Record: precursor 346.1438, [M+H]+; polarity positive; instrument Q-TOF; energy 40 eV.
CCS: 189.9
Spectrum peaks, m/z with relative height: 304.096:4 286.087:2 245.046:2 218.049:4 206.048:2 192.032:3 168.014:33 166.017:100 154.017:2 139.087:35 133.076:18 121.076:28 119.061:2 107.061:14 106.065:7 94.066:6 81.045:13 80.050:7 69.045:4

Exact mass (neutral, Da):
345.1356
Annotated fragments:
166.017 C7H5ClN3+, 139.087 C7H11N2O+, 121.076 C7H9N2+
What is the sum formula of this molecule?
C17H20ClN5O
Which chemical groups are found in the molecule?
alcohol, aniline nitrogen, nitrile, pyridine, pyrrolidine, pyrazole, aryl chloride
Structure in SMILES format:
CC(C)n1cc(C2CN(c3ncc(C#N)cc3Cl)CC2CO)cn1
